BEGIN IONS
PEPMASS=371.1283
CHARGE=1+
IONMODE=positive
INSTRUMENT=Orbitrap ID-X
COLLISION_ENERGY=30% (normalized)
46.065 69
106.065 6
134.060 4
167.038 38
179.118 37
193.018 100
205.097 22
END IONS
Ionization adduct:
[M+H]+
Proposed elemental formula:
C17H18N6O2S
Annotated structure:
CN(C)C(=O)Cc1ccccc1NC(=O)Nc1cn[nH]c1-c1nccs1
